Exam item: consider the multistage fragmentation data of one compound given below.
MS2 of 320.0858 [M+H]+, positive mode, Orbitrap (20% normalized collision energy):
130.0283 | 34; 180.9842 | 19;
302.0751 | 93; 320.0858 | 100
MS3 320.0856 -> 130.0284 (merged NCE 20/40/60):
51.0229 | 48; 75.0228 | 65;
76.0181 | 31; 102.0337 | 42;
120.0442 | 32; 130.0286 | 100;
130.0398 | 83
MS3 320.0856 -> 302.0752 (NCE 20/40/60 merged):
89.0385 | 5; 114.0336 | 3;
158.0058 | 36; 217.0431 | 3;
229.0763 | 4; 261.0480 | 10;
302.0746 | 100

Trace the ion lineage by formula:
C18H14N3OS+ -(C10H10N2S)-> C8H4NO+
C18H14N3OS+ -(H2O)-> C18H12N3S+
FORMULA	C18H13N3OS
SMILES	Cc1nc(-c2ccccc2NC(=O)c2cccc(C#N)c2)cs1
